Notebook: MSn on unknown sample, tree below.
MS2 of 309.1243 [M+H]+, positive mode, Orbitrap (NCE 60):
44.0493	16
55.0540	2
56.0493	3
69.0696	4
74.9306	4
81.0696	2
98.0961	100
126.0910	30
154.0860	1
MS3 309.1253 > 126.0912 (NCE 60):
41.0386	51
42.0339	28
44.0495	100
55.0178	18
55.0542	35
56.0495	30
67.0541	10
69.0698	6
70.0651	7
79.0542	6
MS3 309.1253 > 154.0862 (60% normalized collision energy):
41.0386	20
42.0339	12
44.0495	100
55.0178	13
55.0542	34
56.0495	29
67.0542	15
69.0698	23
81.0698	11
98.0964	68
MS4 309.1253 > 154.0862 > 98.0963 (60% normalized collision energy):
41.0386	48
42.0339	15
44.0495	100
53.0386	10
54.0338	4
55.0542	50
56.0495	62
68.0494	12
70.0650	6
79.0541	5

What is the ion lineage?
C15H18FN2O4+ -(C8H6FNO3)-> C7H12NO+
C15H18FN2O4+ -(C7H6FNO2)-> C8H12NO2+ -(C2O2)-> C6H12N+
1. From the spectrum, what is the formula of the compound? C15H17FN2O4
2. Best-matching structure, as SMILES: O=C(CN1CCCCCC1=O)Nc1ccc(F)c(C(=O)O)c1
3. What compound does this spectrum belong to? 2-fluoro-5-[2-(2-oxoazepan-1-yl)acetamido]benzoic acid
